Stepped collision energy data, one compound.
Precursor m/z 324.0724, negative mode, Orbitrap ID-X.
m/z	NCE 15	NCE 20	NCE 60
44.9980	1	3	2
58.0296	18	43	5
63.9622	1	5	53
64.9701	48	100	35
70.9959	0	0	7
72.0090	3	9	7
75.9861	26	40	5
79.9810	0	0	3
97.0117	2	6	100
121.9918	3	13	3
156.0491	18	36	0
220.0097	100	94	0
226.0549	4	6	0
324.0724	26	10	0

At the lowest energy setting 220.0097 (C7H10NO3S2-) is the base peak; at the highest, 97.0117 (C5H5S-) is.
adduct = [M-H]-
fragments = 220.0097 C7H10NO3S2-, 156.0491 C7H10NOS-, 121.9918 C2H4NO3S-, 97.0117 C5H5S-, 75.9861 CH2NOS-, 64.9701 HO2S-, 63.9622 O2S-, 58.0296 C2H4NO-
formula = C15H19NO3S2
smiles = Cc1ccsc1C(O)CNS(=O)(=O)CCc1ccccc1
